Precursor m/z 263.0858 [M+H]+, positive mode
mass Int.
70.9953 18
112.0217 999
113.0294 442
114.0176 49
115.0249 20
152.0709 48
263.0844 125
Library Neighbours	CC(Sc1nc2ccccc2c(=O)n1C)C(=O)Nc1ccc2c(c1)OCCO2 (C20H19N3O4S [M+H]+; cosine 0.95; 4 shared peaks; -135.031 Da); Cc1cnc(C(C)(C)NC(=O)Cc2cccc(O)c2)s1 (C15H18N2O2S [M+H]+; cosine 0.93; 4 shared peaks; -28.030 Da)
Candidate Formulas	C13H14N2O2S (+3.5 ppm), C10H18ClF3S (+5.9 ppm), C15H12F2O2 (-7.7 ppm); 32 CHNOPSFCl formulas within 10 ppm
Formula	C13H14N2O2S
Smiles	CC(=O)Nc1ccc(OCc2cnc(C)s2)cc1
Instrument	Bruker timsTOF Pro 2
Collision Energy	20 eV
Ccs	150.6
